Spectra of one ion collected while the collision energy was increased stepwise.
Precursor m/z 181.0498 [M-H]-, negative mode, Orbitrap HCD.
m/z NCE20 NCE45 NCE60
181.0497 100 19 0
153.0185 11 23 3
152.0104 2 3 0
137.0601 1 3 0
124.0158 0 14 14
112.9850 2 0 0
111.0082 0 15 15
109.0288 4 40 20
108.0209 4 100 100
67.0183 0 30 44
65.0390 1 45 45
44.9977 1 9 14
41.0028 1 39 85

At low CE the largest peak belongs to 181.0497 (C9H9O4-); by high CE, 108.0209 (C6H4O2-) is largest.
- Main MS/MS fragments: 153.0185 C7H5O4-, 124.0158 C6H4O3-, 109.0288 C6H5O2-, 108.0209 C6H4O2-, 65.0390 C5H5-, 44.9977 CHO2-, 41.0028 C2HO-
- Composition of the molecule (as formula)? C9H10O4
- Enter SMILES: c1(O)cc(O)cc(C(=O)OCC)c1
- Library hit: Ethyl 3,5-dihydroxybenzoate
